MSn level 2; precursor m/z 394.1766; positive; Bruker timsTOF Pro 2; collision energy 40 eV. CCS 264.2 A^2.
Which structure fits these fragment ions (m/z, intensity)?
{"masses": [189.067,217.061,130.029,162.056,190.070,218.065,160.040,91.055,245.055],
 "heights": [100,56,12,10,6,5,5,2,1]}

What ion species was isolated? [M+H]+
Uncharged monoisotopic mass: 393.1689
Formula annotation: C22H23N3O4
Which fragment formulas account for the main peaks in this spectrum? 217.061 C11H9N2O3+, 189.067 C10H9N2O2+, 130.029 C8H4NO+
Which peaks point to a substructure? 91.055 = benzyl/tropylium
Candidate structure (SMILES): COC(=O)c1nn(CC(=O)NC(C)CCc2ccccc2)c(=O)c2ccccc12
